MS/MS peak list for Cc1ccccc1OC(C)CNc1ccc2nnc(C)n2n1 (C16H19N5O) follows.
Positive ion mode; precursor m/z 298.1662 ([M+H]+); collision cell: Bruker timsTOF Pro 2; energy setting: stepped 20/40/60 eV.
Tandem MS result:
{"data": [[298.1674, 100, "C16H20N5O+"], [149.0708, 46], [176.0938, 25, "C8H10N5+"], [190.1098, 15, "C9H12N5+"], [107.0616, 6], [135.0688, 5], [148.0761, 5, "C9H10NO+"], [147.0680, 2, "C7H7N4+"], [79.0308, 2]]}
Ion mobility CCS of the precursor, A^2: 172.1
